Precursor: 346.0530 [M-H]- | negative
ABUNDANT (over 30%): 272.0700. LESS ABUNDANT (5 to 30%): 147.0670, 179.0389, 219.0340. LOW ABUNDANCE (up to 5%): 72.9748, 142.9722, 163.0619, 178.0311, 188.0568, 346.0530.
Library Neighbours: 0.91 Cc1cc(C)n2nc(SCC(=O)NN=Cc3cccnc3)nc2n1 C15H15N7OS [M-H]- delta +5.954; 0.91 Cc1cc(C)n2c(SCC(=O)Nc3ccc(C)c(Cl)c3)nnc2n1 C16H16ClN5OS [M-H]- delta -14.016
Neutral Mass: 347.0608
Formula: C15H14ClN5OS
Fragments: 219.0340 C9H7N4OS-; 147.0670 C7H7N4-
Groups: amide; thioether; benzene ring; pyrimidine; aryl chloride
Smiles: Cc1cc(C)n2nc(SCC(=O)Nc3ccc(Cl)cc3)nc2n1
Instrument: Orbitrap ID-X
Collision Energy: 30% (normalized)
